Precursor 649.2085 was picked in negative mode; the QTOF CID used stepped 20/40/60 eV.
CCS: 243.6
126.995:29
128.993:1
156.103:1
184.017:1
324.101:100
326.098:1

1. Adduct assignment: [2M-H]-
2. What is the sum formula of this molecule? C16H20ClNO4
3. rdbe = 7
4. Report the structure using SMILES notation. Clc1ccccc1OCC(=O)N1CCCC(CC(=O)O)CC1
